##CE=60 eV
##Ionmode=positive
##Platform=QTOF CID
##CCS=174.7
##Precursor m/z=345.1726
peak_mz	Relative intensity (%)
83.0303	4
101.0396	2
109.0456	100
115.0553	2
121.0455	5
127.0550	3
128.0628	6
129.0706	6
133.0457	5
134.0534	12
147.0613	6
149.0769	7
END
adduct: [M+H]+
formula: C18H21FN4O2
precursor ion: C18H22FN4O2+
groups: amide, alcohol, benzene ring, pyrrolidine, aryl fluoride
smiles: O=C(N1CCC(O)(Cn2ccnn2)C1)C1(Cc2ccccc2F)CC1
